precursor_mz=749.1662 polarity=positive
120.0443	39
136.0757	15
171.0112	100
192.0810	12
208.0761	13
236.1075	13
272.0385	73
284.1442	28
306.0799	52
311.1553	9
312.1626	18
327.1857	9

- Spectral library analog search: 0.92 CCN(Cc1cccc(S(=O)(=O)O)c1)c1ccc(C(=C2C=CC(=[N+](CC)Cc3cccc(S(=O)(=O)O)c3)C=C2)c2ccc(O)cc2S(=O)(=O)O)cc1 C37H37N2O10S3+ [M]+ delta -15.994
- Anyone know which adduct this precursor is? [M+H]+
- Provide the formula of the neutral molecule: C37H36N2O9S3
- Proposed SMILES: CCN(Cc1cccc(S(=O)(=O)[O-])c1)c1ccc(C(=C2C=CC(=[N+](CC)Cc3cccc(S(=O)(=O)O)c3)C=C2)c2ccccc2S(=O)(=O)O)cc1
- Name: Brillant blue
- Which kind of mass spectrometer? Orbitrap ID-X
- Collision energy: merged NCE 20/45/60
